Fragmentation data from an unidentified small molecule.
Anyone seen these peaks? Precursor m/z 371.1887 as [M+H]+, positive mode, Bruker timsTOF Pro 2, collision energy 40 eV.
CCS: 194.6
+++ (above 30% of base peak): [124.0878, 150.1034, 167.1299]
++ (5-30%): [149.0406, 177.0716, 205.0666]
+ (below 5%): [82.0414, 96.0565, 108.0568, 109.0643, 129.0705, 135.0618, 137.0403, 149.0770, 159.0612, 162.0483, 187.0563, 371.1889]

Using [M+H]+, the arithmetic 371.1887 - 1.0073 gives 370.1814 Da for M.
Formula: C20H23FN4O2, +2.5 ppm, RDBE 11 (one of 65 candidates at 10 ppm).
MS2 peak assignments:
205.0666 C12H10FO2+, loss of C8H14N4
177.0716 C11H10FO+, loss of C9H14N4O
149.0770 C10H10F+, loss of C10H14N4O2
149.0406 C9H6FO+, loss of C11H18N4O
Observed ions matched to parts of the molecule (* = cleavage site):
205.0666 *C(=O)C1CC12CCOc1ccc(F)cc12
177.0716 *C1CC12CCOc1ccc(F)cc12
149.0406 *C1(*)CCOc2ccc(F)cc21
Assigned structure CC(NC(=O)C1CC12CCOc1ccc(F)cc12)c1nnc2n1CCCC2; molecular formula C20H23FN4O2.
